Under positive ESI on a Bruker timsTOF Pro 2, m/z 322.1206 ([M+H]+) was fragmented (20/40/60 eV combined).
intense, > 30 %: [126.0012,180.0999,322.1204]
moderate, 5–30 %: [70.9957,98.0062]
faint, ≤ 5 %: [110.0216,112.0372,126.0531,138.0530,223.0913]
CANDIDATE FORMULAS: C13H18F3N3OS (+3.3 ppm), C9H17FN7O3P (+5.8 ppm), C10H19N5O5S (+8.2 ppm); 52 CHNOPSFCl formulas within 10 ppm
FORMULA: C13H18F3N3OS
PRECURSOR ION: C13H19F3N3OS+
SMILES: Cc1ncsc1C(=O)NCC1CCN(CC(F)(F)F)CC1
